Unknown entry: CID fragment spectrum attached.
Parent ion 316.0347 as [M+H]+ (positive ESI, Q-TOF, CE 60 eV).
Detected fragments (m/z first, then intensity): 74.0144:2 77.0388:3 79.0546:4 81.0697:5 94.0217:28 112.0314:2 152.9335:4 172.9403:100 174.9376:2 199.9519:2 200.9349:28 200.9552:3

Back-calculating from [M+H]+, 316.0347 - 1.0073 yields a neutral mass of 315.0274 Da.
Elemental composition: C13H15BrFNO2, +1.3 ppm, RDBE 6.
Product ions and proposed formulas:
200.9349 C7H3BrFO+, loss of C6H13NO
172.9403 C6H3BrF+, loss of C7H13NO2
152.9335 C6H2Br+, loss of C7H14FNO2
94.0217 C6H3F+, loss of C7H13BrNO2
81.0697 C6H9+, loss of C7H7BrFNO2
Structural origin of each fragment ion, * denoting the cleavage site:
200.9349 *C(=O)c1cc(F)ccc1Br
172.9403 *c1cc(F)ccc1Br
152.9335 *c1ccc(Br)c(*)c1
94.0217 *c1ccc(F)cc1*
This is 2-bromo-5-fluoro-N-(3-hydroxy-2,2-dimethylcyclobutyl)benzamide (C13H15BrFNO2): CC1(C)C(O)CC1NC(=O)c1cc(F)ccc1Br
